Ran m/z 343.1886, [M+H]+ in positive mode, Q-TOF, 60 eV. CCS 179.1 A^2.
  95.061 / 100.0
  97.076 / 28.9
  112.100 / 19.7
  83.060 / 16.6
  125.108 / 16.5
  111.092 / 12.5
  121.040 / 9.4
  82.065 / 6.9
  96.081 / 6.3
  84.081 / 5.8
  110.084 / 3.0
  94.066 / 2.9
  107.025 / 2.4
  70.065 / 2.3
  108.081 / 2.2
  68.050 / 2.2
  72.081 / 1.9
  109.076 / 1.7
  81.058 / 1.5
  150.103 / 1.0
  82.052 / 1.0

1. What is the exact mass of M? 342.1804
2. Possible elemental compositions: C17H22N6O2 (+2.6 ppm), C22H24F2O (+5.3 ppm), C12H28FN4O4P (-5.5 ppm), C13H28ClFN4O3 (-6.1 ppm); 46 CHNOPSFCl formulas within 10 ppm
3. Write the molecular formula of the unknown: C17H22N6O2
4. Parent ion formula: C17H23N6O2+
5. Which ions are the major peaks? 125.108 C7H13N2+; 121.040 C6H5N2O+; 112.100 C6H12N2+; 111.092 C6H11N2+; 97.076 C5H9N2+; 95.061 C5H7N2+; 83.060 C4H7N2+; 82.065 C5H8N+
6. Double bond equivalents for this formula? 10
7. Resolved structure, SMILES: CC1CN(Cc2nc(-c3ccco3)no2)CCN1Cc1nccn1C
8. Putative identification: 4-{[3-(furan-2-yl)-1,2,4-oxadiazol-5-yl]methyl}-2-methyl-1-[(1-methyl-1H-imidazol-2-yl)methyl]piperazine
